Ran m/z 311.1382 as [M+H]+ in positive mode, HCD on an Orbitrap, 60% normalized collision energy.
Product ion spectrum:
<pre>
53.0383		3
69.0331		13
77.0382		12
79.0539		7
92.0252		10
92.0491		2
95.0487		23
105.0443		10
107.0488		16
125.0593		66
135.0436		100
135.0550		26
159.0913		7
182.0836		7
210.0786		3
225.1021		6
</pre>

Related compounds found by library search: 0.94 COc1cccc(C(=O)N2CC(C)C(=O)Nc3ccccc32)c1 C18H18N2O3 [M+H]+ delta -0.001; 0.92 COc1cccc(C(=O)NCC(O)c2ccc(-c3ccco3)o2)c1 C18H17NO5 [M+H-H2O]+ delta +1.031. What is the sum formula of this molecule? C18H18N2O3. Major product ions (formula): 135.0550 C7H7N2O+; 135.0436 C8H7O2+; 107.0488 C7H7O+; 95.0487 C6H7O+; 69.0331 C4H5O+. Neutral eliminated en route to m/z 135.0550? C11H12O2. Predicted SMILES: COc1cccc(C(=O)N2c3ccccc3NC(=O)CC2C)c1.
